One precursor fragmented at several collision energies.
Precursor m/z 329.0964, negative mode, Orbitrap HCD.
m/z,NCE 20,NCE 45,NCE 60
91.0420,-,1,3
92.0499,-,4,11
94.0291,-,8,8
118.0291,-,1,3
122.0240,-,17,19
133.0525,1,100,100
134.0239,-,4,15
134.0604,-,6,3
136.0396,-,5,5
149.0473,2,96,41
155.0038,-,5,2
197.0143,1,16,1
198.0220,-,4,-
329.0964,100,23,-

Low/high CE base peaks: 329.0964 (C17H17N2O3S-) / 133.0525 (C8H7NO-).
1. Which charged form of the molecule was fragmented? [M-H]-
2. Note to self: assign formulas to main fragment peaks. 197.0143 C8H7NO3S-; 133.0525 C8H7NO-; 92.0499 C6H6N-
3. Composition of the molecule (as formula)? C17H18N2O3S
4. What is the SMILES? O=S(=O)(c1ccc(NC(C)=O)cc1)N1CCc2ccccc2C1
